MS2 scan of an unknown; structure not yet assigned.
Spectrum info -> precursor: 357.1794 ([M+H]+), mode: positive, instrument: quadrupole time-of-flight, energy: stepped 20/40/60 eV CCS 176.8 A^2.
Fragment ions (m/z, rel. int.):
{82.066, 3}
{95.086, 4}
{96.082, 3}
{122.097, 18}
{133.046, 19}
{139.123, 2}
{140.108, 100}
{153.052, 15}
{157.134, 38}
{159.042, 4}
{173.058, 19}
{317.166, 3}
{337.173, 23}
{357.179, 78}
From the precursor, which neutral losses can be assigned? FH (hydrogen fluoride) to 337.173. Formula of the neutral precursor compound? C18H23F3N2O2. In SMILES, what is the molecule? NC(=O)CCC1CCN(C(=O)CCc2ccc(C(F)(F)F)cc2)CC1.
